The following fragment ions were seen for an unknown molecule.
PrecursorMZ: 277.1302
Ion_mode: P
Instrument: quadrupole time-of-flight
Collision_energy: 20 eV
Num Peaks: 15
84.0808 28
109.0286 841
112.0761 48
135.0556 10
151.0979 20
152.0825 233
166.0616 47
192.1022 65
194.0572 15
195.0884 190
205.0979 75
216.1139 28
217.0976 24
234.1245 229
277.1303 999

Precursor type [M+H]+; M(neutral) = 277.1302 - 1.0073 = 276.1229 Da.
Formula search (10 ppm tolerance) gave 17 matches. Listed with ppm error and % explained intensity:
C10H17FN4O4 -1.7 ppm, 66%
C13H16N4O3 +2.5 ppm, 98%
C11H21N2O4P -3.5 ppm, 50%
C8H17ClN8O +5.6 ppm, 34%
C10H20N4O3S -9.7 ppm, 62%
Fragments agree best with C13H16N4O3, which has 8 rings plus double bonds and a +2.5 ppm error.
Here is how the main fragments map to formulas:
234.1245 C12H16N3O2+, loss of isocyanic acid (CHNO)
195.0884 C8H11N4O2+, loss of C5H6O
192.1022 C11H14NO2+, loss of C2H3N3O
152.0825 C7H10N3O+, loss of C6H7NO2
109.0286 C6H5O2+, loss of C7H12N4O
Fragment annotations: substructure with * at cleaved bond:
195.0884 *C(=O)N1CCCC(c2nnc(N)o2)C1
192.1022 *C1CCCN(C(=O)c2cocc2C)C1
109.0286 *C(=O)c1cocc1C
Result: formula C13H16N4O3, SMILES C1C(c2nnc(N)o2)CCCN1C(=O)c1cocc1C
